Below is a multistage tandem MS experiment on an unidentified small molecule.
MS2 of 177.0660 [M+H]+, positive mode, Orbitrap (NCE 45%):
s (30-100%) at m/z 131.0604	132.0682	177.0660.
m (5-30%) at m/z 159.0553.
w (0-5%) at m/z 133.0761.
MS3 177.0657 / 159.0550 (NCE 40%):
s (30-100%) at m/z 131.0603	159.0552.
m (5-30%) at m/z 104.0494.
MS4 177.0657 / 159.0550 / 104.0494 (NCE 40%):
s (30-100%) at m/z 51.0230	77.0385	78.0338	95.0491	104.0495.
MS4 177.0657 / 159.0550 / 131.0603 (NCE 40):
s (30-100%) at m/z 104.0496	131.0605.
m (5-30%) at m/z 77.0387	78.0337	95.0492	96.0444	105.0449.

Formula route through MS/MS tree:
C9H9N2O2+, minus H2O gives C9H7N2O+, minus C2HNO gives C7H6N+
C9H9N2O2+, minus H2O gives C9H7N2O+, minus CO gives C8H7N2+
formula	C9H8N2O2
smiles	O=C(O)Cc1c[nH]c2cnccc12
